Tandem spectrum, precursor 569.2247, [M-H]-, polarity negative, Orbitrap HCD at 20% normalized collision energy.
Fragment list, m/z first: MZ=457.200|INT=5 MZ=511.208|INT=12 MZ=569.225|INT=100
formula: C29H30N8O5
precursor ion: C29H29N8O5-
smiles: Nc1nonc1-c1nc2cnc(Oc3cccc(NC(=O)c4ccc(OCCN5CCOCC5)cc4)c3)cc2n1CC
